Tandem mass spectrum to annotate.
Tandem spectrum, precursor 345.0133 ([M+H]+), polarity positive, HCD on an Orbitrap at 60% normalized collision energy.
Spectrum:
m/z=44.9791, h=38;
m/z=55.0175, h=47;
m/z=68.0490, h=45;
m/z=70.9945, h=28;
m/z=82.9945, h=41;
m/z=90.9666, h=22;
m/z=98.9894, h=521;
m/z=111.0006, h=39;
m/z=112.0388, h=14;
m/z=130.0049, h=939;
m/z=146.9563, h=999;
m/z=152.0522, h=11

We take [M+H]+, so the intact neutral weighs 345.0133 - 1.0073 = 344.0060 Da.
Formula: C13H13ClN2O3S2, +1.2 ppm, RDBE 8 (one of 72 candidates at 5 ppm).
Fragment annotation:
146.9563 C4H3O2S2+, loss of C9H11ClN2O
130.0049 C5H5ClNO+, loss of C8H9NO2S2
82.9945 C4H3S+, loss of C9H11ClN2O3S
68.0490 C4H6N+, loss of C9H8ClNO3S2
55.0175 C3H3O+, loss of C10H11ClN2O2S2
Annotated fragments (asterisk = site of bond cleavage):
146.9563 *S(=O)(=O)c1cccs1
130.0049 *Oc1ccncc1Cl
82.9945 *c1cccs1
68.0490 *C1CCN(*)C1
These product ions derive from O=S(=O)(c1cccs1)N1CCC(Oc2ccncc2Cl)C1, molecular formula C13H13ClN2O3S2.
